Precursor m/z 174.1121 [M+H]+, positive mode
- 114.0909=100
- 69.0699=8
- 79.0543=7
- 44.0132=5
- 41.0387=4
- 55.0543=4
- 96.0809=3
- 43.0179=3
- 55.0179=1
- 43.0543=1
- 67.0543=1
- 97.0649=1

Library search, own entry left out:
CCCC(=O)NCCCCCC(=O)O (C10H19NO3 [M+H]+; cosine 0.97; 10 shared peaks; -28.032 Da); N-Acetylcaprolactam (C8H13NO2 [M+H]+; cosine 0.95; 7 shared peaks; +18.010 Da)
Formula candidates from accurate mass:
C8H15NO3 (-2.1 ppm)
Top-ranked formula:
C8H15NO3
Which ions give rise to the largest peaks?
114.0909 C6H12NO+, 96.0809 C6H10N+, 79.0543 C6H7+, 69.0699 C5H9+, 55.0543 C4H7+, 44.0132 CH2NO+, 41.0387 C3H5+
Assign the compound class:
Fatty Acyls / Fatty acids and conjugates
Can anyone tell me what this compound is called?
6-Acetamidohexanoic acid
Structure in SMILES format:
CC(=O)NCCCCCC(=O)O
Instrument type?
Orbitrap ID-X
Which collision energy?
NCE 15/20/60 merged
